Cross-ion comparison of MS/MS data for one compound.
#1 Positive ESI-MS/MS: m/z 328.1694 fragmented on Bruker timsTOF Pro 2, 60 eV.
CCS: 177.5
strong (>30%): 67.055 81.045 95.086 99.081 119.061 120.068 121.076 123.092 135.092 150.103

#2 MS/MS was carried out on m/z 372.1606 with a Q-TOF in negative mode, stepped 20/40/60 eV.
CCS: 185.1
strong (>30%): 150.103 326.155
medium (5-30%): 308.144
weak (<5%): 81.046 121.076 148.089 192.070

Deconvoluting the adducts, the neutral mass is 327.1621 from 328.1694 as [M+H]+; 327.1624 from 372.1606 as [M+HCOO]-.
{"formula": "C15H25N3O3S", "fragments": "from the [M+HCOO]- precursor, 326.155 C15H24N3O3S-; 308.144 C15H22N3O2S-; 192.070 C7H14NO3S-; 150.103 C8H12N3-; 81.046 C4H5N2-", "smiles": "CC1(C)CCOC1CS(=O)(=O)N1CCCC(c2ccn[nH]2)C1"}
